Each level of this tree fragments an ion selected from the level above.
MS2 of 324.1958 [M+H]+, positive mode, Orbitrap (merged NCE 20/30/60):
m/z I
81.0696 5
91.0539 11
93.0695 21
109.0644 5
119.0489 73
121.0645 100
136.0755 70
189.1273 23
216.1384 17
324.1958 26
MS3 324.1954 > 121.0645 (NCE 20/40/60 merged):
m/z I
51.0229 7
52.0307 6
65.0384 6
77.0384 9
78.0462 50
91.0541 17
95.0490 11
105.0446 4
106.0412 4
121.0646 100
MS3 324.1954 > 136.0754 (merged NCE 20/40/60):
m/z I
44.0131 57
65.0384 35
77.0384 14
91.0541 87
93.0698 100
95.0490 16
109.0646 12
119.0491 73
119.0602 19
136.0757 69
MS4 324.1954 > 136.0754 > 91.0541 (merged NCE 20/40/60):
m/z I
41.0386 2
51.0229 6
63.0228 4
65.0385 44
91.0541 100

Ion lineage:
C21H26NO2+ -(C13H17NO)-> C8H9O+
C21H26NO2+ -(C13H16O)-> C8H10NO+ -(CH3NO)-> C7H7+
Molecular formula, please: C21H25NO2. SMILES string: COc1ccc(C2(CNC(=O)c3ccc(C)cc3)CCCC2)cc1. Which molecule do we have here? N-((1-(4-methoxyphenyl)cyclopentyl)methyl)-4-methylbenzamide.
